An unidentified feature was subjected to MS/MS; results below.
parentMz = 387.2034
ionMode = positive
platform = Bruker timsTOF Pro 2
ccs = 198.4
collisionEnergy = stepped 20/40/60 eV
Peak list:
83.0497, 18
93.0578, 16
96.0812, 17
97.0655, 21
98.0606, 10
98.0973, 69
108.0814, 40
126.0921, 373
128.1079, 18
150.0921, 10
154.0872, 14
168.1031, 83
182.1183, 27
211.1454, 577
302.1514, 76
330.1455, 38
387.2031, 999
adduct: [M+H]+
formula: C20H26N4O4
groups: amide; lactam; alcohol; tertiary amine; benzene ring; piperidine
smiles: O=C1CN(C(=O)CN2CCC(C(O)C(=O)NC3CC3)CC2)c2ccccc2N1
name: N-cyclopropyl-2-hydroxy-2-{1-[2-oxo-2-(3-oxo-1,2,3,4-tetrahydroquinoxalin-1-yl)ethyl]piperidin-4-yl}acetamide
